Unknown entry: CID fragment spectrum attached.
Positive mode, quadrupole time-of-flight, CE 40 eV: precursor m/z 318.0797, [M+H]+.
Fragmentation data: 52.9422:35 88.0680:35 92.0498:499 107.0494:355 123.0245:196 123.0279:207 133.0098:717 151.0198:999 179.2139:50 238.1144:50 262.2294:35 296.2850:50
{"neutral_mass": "317.0722", "formula": "C16H15NO4S", "rdbe": "10", "groups": "carboxylic acid; amide; benzene ring; thiophene", "smiles": "O=C(O)COc1cccc(NC(=O)C2CC2c2ccsc2)c1", "name": "rac-2-{3-[(1R,2R)-2-(thiophen-3-yl)cyclopropaneamido]phenoxy}acetic acid"}
